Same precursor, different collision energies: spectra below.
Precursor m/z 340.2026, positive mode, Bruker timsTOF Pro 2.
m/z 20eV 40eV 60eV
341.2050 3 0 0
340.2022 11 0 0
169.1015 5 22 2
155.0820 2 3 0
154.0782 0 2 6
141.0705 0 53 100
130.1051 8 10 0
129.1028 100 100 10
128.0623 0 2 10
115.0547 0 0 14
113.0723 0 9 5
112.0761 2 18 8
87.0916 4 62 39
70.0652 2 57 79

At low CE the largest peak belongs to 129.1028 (C6H13N2O+); by high CE, 141.0705 (C11H9+) is largest.
Ionization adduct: [M+H]+
What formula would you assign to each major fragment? 169.1015 C13H13+; 141.0705 C11H9+; 129.1028 C6H13N2O+; 112.0761 C6H10NO+; 87.0916 C4H11N2+; 70.0652 C4H8N+
Which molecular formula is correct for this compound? C20H25N3O2
Annotated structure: c1cc(CC(C)NC(=O)NC2CCN(C(C)=O)C2)cc2ccccc12
